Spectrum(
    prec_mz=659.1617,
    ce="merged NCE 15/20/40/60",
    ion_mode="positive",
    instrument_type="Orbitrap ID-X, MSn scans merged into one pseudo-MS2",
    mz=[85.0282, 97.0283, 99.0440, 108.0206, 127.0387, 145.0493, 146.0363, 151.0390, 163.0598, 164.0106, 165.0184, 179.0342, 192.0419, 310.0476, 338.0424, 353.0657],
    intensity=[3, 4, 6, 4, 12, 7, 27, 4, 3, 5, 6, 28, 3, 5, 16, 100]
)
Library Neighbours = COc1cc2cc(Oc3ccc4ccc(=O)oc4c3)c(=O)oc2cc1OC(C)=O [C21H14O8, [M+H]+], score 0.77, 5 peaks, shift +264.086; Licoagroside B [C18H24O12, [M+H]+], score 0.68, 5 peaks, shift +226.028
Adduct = [M+H]+
Formula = C31H30O16
Np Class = Shikimates and Phenylpropanoids / Coumarins / Simple coumarins
Smiles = COc1cc2cc(Oc3ccc4ccc(=O)oc4c3)c(=O)oc2cc1OC1OC(COC(=O)CC(C)(O)CC(=O)O)C(O)C(O)C1O
Name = HY-N8128
Reported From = Wikstroemia retusa, Wikstroemia canescens, Ruta corsica, among others
